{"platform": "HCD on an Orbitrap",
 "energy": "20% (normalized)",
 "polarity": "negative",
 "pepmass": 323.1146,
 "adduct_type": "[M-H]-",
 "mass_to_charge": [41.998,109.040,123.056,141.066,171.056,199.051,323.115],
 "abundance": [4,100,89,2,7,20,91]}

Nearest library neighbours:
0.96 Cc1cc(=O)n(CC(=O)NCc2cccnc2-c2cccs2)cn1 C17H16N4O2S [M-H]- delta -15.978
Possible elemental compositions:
C17H16N4O3 (-1.1 ppm), C11H21ClF4N2O2 (-2.8 ppm), C14H22F2O4S (+3.7 ppm), C11H22Cl2N6O (-4.1 ppm); 26 CHNOPSFCl formulas within 5 ppm
Molecular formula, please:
C17H16N4O3
Precursor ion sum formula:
C17H15N4O3-
Which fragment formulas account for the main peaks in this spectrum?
199.051 C11H7N2O2-, 171.056 C10H7N2O-, 123.056 C6H7N2O-, 109.040 C5H5N2O-, 41.998 CNO-
Propose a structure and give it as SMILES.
Cc1cc(=O)n(CC(=O)NCc2ccc(-c3ccoc3)nc2)cn1
